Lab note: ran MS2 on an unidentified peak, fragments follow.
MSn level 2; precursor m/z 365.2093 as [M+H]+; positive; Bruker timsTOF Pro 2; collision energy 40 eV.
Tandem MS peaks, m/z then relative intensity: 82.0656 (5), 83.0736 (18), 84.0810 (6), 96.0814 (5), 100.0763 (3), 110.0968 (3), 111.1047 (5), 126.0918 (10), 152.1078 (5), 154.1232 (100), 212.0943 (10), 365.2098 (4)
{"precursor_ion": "C20H25N6O+", "formula": "C20H24N6O", "rdbe": "12", "groups": "tertiary amine; aniline nitrogen; benzene ring; piperidine; pyrimidine", "name": "1-(oxolan-3-yl)-N-{5-phenyl-[1,2,4]triazolo[1,5-a]pyrimidin-7-yl}piperidin-4-amine", "smiles": "c1ccc(-c2cc(NC3CCN(C4CCOC4)CC3)n3ncnc3n2)cc1"}
